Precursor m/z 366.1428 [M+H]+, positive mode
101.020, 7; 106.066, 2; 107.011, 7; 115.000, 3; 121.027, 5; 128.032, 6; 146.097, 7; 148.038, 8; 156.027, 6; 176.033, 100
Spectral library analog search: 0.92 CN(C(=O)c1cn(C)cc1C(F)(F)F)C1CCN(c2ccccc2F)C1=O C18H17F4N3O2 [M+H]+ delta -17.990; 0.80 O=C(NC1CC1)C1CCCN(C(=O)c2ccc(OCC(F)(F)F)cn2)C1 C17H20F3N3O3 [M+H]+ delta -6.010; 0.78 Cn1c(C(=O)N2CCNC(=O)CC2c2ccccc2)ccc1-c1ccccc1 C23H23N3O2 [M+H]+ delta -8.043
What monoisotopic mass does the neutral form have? 365.1351
Which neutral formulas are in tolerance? C18H18F3N3O2 (+1.1 ppm), C15H25ClFN3O2S (+4.2 ppm), C13H21F2N5O3S (+6.0 ppm), C16H26ClFNO3P (+8.9 ppm); 88 CHNOPSFCl formulas within 10 ppm
Formula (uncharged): C18H18F3N3O2
Which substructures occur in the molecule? amide, lactam, benzene ring, trifluoromethyl
Top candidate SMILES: Cn1cc(C(=O)NC2CCCN(c3ccccc3)C2=O)c(C(F)(F)F)c1
Which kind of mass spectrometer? Bruker timsTOF Pro 2
Which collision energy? 60 eV
CCS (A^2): 179.7
